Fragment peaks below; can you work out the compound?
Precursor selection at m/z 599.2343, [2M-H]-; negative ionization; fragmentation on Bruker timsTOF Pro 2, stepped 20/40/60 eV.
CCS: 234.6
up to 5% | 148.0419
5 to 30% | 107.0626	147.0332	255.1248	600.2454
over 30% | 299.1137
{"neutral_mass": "300.1222", "precursor_ion": "C30H31N8O6-", "fragments": "299.1137 C15H15N4O3-, 255.1248 C14H15N4O-, 148.0419 C8H6NO2-, 107.0626 C6H7N2-", "formula": "C15H16N4O3", "rdbe": "10", "groups": "carboxylic acid; amide; pyridine; pyrimidine", "smiles": "Cc1ncc(C(=O)NC(Cc2ccncc2)C(=O)O)c(C)n1", "name": "2-[(2,4-dimethylpyrimidin-5-yl)formamido]-3-(pyridin-4-yl)propanoic acid"}
